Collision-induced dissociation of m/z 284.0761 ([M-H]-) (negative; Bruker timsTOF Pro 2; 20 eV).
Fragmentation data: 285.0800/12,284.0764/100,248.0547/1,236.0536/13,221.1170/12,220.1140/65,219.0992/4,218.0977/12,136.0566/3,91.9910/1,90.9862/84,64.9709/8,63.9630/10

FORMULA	C13H16FNO3S
NAME	N-[(4-fluoro-3-methylphenyl)methyl]-1,1-dioxo-1lambda6-thiolane-3-carboxamide
SMILES	Cc1cc(CNC(=O)C2CCS(=O)(=O)C2)ccc1F
